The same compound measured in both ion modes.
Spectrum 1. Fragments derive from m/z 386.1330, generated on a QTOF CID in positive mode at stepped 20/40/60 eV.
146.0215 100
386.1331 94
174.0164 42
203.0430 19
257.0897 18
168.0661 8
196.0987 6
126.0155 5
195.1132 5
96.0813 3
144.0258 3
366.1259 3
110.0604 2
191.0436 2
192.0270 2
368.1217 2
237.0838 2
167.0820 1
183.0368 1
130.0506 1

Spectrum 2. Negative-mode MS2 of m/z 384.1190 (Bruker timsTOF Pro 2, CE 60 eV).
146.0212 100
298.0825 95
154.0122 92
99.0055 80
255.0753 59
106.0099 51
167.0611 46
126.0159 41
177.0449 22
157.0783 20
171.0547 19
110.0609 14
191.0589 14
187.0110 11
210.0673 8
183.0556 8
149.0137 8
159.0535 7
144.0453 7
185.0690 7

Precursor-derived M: 385.1257 from 386.1330 as [M+H]+, 385.1263 from 384.1190 as [M-H]-.
{"formula": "C17H18F3N3O4", "fragments": "from the [M-H]- precursor, 255.0753 C12H10F3N2O-; 167.0611 C11H7N2-; 126.0159 C6H2F2N-; 110.0609 C6H8NO-; 106.0099 C6HFN-", "smiles": "O=C(O)C1CC(=O)N(C2CCN(C(=O)c3ncccc3C(F)(F)F)CC2)C1"}
